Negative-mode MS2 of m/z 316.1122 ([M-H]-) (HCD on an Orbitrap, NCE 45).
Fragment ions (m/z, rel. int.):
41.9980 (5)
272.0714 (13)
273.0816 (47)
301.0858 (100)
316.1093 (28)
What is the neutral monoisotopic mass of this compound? 317.1198. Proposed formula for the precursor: C16H18N3O2S-. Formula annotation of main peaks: 41.9980 CNO-. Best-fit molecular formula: C16H19N3O2S. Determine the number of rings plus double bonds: 9. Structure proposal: CC(C)(C)c1ccc(NC(=O)CSc2nccc(=O)[nH]2)cc1.
